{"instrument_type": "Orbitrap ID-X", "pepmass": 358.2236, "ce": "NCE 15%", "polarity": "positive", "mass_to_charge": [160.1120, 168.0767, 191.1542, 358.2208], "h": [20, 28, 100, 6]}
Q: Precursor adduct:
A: [M+H]+
Q: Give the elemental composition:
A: C19H27N5O2
Q: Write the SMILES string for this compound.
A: COCCn1ccc(NC(=O)N(C)C2CCCN(c3ccccc3)C2)n1
